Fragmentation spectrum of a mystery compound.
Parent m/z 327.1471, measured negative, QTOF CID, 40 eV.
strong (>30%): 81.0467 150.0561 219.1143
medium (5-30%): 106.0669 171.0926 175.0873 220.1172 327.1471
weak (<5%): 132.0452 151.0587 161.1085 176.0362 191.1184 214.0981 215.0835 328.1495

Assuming [M-H]-, subtracting the adduct gives 327.1471 + 1.0073 = 328.1544 Da for the neutral.
Searched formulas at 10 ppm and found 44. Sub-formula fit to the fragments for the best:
C10H20N10OS +0.5 ppm, 99%
C17H20N4O3 +2.5 ppm, 96%
C10H17FN10O2 +7.2 ppm, 99%
C12H18F2N8O -8.5 ppm, 99%
Rather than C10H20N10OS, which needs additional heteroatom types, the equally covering C17H20N4O3 is selected (+2.5 ppm, RDBE 10).
Diagnostic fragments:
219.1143 C12H15N2O2-, loss of C5H4N2O
175.0873 C10H11N2O-, loss of C7H8N2O2
171.0926 C11H11N2-, loss of C6H8N2O3
106.0669 C7H8N-, loss of C10H11N3O3
81.0467 C4H5N2-, loss of C13H14N2O3
Cleavage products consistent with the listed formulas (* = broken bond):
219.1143 *Nc1ccc(C)c(C(=O)N2CCOCC2)c1
106.0669 *Nc1ccc(C)c(*)c1
81.0467 *c1nc[nH]c1C
Annotated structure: 5-methyl-N-[4-methyl-3-(morpholine-4-carbonyl)phenyl]-1H-imidazole-4-carboxamide (C17H20N4O3), Cc1ccc(NC(=O)c2nc[nH]c2C)cc1C(=O)N1CCOCC1
